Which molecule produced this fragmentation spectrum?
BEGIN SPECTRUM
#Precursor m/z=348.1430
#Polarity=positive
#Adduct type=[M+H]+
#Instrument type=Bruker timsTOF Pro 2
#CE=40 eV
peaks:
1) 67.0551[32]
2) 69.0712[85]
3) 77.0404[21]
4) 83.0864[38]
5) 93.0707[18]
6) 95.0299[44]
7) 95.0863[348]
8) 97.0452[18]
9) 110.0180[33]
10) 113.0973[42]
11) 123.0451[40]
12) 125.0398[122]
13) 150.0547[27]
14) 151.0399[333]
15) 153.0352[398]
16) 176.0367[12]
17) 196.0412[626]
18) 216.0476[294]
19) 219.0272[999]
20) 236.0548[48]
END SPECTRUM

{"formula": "C16H20F3NO4", "name": "N-(2,2-dimethyloxan-4-yl)-5-methoxy-2-(trifluoromethoxy)benzamide", "smiles": "COc1ccc(OC(F)(F)F)c(C(=O)NC2CCOC(C)(C)C2)c1"}
